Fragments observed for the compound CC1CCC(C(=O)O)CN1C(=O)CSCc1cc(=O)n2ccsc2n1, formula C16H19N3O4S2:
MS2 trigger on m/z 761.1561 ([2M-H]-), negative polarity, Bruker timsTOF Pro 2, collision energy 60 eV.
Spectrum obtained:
142.087 100 C7H12NO2-
214.054 19 C9H12NO3S-
165.013 16 C7H5N2OS-
170.065 15 C8H12NOS-
